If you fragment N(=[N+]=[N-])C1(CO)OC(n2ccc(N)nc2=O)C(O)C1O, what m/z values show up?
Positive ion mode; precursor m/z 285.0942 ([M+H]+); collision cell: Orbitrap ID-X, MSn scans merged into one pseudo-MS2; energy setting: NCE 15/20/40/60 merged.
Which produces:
{"mass_to_charge": [40.0183,42.0339,52.0182,67.0290,68.0130,69.0446,94.0399,95.0239,112.0504], "relInt": [4,5,12,8,7,10,6,38,100]}
